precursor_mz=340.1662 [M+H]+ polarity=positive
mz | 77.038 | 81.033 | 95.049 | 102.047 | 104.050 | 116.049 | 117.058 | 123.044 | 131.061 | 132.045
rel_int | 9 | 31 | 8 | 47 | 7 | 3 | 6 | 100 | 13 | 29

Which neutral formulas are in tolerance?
C13H27Cl2N5O (-1.0 ppm), C16H22FN3O4 (-1.5 ppm), C19H21N3O3 (+1.9 ppm), C16H28ClF2NS (-2.9 ppm), C9H19F2N9O3 (+3.0 ppm); 44 CHNOPSFCl formulas within 10 ppm
Provide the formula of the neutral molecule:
C19H21N3O3
Elucidated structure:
CCCc1nc(C(NC(=O)c2cc(C)oc2C)c2ccccc2)no1
Instrument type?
Bruker timsTOF Pro 2
Energy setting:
60 eV
Collision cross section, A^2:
184.3
